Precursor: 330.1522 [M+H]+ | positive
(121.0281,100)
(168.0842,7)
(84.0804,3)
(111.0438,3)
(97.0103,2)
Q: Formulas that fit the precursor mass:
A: C19H23NO2S (-0.1 ppm), C14H24ClN5S (+2.5 ppm), C13H29Cl2N3S (-3.0 ppm), C16H21F2NO4 (+3.2 ppm), C12H26ClFN3O2P (+4.3 ppm); 21 CHNOPSFCl formulas within 5 ppm
Q: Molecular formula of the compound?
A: C19H23NO2S
Q: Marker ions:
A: 84.0804 = tetrahydropyridinium (piperidine type)
Q: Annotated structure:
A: CC(C)Oc1ccc(C(=O)N2CCC(c3ccsc3)CC2)cc1
Q: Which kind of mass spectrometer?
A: Orbitrap ID-X
Q: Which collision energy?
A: NCE 60
